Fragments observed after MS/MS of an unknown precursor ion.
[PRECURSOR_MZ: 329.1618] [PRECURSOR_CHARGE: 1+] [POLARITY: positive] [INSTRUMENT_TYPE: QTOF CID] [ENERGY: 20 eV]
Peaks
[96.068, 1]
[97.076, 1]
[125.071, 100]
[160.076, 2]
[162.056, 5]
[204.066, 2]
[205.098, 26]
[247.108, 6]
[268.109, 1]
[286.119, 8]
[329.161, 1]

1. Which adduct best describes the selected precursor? [M+H]+
2. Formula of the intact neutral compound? C17H20N4O3
3. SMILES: CN1CC(C(=O)NC(CO)c2cnn(C)c2)c2ccccc2C1=O
